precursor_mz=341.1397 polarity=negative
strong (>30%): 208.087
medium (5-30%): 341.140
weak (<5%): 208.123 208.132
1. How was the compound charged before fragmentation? [M-H]-
2. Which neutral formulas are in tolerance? C13H28ClN2O4P (-1.6 ppm), C14H28Cl2N2O3 (-2.1 ppm), C21H18N4O (-3.2 ppm); 27 CHNOPSFCl formulas within 5 ppm
3. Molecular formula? C21H18N4O
4. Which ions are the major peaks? 208.087 C13H10N3-
5. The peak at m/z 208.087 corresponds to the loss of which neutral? C8H7NO
6. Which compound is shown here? 1-BENZYL-3-{2-PHENYLIMIDAZO[1,2-A]PYRIDIN-3-YL}UREA
7. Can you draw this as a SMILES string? O=C(NCc1ccccc1)Nc1c(-c2ccccc2)nc2ccccn12
8. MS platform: Orbitrap ID-X, MSn scans merged into one pseudo-MS2
9. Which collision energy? merged NCE 20/30/40/60
